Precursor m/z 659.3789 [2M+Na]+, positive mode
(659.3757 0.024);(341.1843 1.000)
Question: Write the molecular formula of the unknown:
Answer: C18H26N2O3
Question: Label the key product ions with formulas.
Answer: 341.1843 C18H26N2NaO3+
Question: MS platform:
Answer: Bruker timsTOF Pro 2
Question: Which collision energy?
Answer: 20 eV
Question: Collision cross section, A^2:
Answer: 259.1
